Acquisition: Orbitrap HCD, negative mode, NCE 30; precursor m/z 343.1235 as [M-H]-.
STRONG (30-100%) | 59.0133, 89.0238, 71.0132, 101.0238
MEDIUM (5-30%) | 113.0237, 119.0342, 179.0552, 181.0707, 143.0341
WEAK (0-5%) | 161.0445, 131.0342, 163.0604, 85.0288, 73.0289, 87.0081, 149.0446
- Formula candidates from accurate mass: C14H24ClF3N2S (+2.0 ppm), C12H24O11 (-3.2 ppm), C11H23Cl2FN6O (+3.9 ppm); 35 CHNOPSFCl formulas within 5 ppm
- Which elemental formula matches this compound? C12H24O11
- Which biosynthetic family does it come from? Carbohydrates / Saccharides
- Which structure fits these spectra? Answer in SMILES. OCC(O)C(O)C(OC1OC(CO)C(O)C(O)C1O)C(O)CO
- Where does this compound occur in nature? Helianthus annuus
